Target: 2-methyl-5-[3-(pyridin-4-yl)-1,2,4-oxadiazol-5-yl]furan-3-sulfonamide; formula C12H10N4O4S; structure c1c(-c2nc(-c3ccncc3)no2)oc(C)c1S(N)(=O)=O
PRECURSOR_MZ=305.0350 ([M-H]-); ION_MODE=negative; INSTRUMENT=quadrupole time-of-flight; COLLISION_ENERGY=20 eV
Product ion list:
+++ over 30% | 305.035
++ 5 to 30% | 79.981, 94.030, 171.057, 198.065, 224.047, 226.061, 239.057, 241.073
+ up to 5% | 157.992, 196.052, 240.042
CCS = 173.4
